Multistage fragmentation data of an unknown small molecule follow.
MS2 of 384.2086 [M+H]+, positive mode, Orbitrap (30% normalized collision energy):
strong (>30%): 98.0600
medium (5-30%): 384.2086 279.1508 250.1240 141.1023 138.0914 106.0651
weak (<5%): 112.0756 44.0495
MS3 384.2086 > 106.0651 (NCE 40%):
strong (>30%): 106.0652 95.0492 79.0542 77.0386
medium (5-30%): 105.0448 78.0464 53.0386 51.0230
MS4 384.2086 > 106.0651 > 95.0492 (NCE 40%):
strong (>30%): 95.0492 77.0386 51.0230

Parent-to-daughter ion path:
C22H27FN3O2+ -(C15H19FN2O2)-> C7H8N+
1. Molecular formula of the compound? C22H26FN3O2
2. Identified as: Spiramide
3. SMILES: O=C1NCN(c2ccccc2)C12CCN(CCCOc1ccc(F)cc1)CC2
